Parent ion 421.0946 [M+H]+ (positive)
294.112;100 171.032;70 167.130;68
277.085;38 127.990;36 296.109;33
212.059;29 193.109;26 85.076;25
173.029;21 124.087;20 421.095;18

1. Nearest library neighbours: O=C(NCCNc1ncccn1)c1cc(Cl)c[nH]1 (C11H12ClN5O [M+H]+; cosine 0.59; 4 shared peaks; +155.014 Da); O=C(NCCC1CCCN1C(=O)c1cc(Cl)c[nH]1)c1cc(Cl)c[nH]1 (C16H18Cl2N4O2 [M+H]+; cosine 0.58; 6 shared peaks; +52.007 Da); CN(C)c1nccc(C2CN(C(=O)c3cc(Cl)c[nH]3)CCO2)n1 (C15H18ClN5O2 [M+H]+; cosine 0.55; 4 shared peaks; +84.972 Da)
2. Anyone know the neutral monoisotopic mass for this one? 420.0868
3. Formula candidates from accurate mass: C18H18Cl2N6O2 (+1.2 ppm), C14H23Cl2FN2O7 (+1.6 ppm), C13H18Cl2F4N6O (+4.3 ppm), C18H19F3O6S (+4.5 ppm), C26H13FN2O3 (-8.8 ppm); 267 CHNOPSFCl formulas within 10 ppm
4. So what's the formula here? C18H18Cl2N6O2
5. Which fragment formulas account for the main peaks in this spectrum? 294.112 C13H17ClN5O+, 277.085 C13H14ClN4O+, 171.032 C7H8ClN2O+, 167.130 C8H15N4+, 127.990 C5H3ClNO+
6. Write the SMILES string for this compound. c1(Cl)c[nH]c(C(=O)N2CCN(C(=O)c3cc(Cl)c[nH]3)C(c3cnn(C)c3)C2)c1
7. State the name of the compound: 1,4-bis(4-chloro-1H-pyrrole-2-carbonyl)-2-(1-methyl-1H-pyrazol-4-yl)piperazine
8. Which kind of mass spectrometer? Bruker timsTOF Pro 2
9. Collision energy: 20/40/60 eV combined
10. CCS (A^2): 206.5
